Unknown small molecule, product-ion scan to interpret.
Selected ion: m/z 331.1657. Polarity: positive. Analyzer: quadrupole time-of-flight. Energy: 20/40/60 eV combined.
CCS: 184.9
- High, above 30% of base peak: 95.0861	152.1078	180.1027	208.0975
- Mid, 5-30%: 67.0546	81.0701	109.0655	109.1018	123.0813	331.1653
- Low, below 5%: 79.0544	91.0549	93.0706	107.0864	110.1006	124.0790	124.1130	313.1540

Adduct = [M+H]+
Fragments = 208.0975 C11H14NO3+; 180.1027 C10H14NO2+; 95.0861 C7H11+
Formula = C18H22N2O4
Smiles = C1C(=O)N(CC(=O)Nc2cccc(OC)c2)C(=O)C12CCCCC2
